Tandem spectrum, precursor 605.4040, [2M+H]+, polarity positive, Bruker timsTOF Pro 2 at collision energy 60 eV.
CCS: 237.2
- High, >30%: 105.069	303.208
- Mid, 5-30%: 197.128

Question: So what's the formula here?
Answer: C18H26N2O2
Question: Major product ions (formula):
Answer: 303.208 C18H27N2O2+; 197.128 C10H17N2O2+; 105.069 C8H9+
Question: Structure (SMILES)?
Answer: Cc1ccccc1CN1CCCN(C(=O)C2CCOC2)CC1
